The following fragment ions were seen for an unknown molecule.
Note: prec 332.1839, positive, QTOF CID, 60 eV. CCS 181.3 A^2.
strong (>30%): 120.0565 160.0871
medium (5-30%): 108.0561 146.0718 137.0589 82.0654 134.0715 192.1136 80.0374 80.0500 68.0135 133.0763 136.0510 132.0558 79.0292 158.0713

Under [M+H]+, neutral M equals 332.1839 - 1.0073 = 331.1766 Da.
Note: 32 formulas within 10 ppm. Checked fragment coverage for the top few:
C17H24F3NO2 +2.1 ppm, 90%
C15H21N7O2 +2.9 ppm, 100%
C19H25NO4 -5.2 ppm, 92%
C20H21N5 -9.3 ppm, 86%
C16H30NO2PS +9.5 ppm, 93%
Most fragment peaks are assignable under C15H21N7O2, so it is kept (+2.9 ppm, RDBE 9).
Product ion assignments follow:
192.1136 C10H14N3O+, loss of C5H8N4O
160.0871 C9H10N3+, loss of C6H12N4O2
146.0718 C8H8N3+, loss of C7H14N4O2
134.0715 C7H8N3+, loss of C8H14N4O2
120.0565 C6H6N3+, loss of C9H16N4O2
108.0561 C5H6N3+, loss of C10H16N4O2
82.0654 C5H8N+, loss of C10H14N6O2
Give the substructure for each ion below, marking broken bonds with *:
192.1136 *CC1CC(OC)CN1c1ccncn1
160.0871 *CC1CC(*)CN1c1ccncn1
146.0718 *C1CC(*)N(c2ccncn2)C1
108.0561 *CN(*)c1ccncn1
Annotation: CCn1nncc1C(=O)NCC1CC(OC)CN1c1ccncn1, C15H21N7O2
Isomeric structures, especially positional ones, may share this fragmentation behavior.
